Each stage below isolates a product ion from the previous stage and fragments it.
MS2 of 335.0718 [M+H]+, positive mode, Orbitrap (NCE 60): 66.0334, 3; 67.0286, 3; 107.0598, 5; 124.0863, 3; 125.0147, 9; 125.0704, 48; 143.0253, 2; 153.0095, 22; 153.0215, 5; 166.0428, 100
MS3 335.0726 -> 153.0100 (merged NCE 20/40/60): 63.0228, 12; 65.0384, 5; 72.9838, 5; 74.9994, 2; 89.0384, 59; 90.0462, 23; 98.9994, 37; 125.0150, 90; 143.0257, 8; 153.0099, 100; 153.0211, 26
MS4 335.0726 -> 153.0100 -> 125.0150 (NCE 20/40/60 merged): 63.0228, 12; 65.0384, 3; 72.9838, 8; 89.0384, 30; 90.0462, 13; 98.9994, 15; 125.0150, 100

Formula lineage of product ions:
C15H16ClN4OS+ -(C7H10N4S)-> C8H6ClO+ -(CO)-> C7H6Cl+
What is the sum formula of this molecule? C15H15ClN4OS. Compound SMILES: c1cc(C)cc(Cl)c1C(=O)NC(=S)Nc1nc(C)cc(C)n1. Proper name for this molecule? 2-chloro-N-[(4,6-dimethylpyrimidin-2-yl)carbamothioyl]-4-methylbenzamide.
